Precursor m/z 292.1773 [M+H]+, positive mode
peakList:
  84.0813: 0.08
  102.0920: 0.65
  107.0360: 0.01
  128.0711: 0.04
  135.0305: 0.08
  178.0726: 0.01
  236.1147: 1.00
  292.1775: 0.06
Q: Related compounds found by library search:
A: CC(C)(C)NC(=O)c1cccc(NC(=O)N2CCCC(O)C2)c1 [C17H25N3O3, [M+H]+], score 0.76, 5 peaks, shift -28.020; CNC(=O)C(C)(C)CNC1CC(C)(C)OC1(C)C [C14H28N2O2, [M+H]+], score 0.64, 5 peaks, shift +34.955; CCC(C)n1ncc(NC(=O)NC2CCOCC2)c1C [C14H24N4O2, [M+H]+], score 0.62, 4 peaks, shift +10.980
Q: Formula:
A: C14H21N5O2
Q: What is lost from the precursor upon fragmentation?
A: C4H8 (butene) to 236.1147
Q: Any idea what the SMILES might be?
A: N1(C(=O)Nc2nn(C(C)(C)C)cc2C#N)CCOC(C)C1
Q: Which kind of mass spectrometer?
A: Bruker timsTOF Pro 2
Q: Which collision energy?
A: stepped 20/40/60 eV
Q: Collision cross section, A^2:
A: 172.6
